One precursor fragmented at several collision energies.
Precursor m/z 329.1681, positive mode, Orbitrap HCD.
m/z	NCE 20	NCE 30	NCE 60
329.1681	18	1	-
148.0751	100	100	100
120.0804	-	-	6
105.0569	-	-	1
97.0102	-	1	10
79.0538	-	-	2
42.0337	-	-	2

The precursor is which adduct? [M+H]+. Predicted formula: C19H24N2OS. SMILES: CN(C)c1ccc(C(=O)NCC2(c3cccs3)CCCC2)cc1.
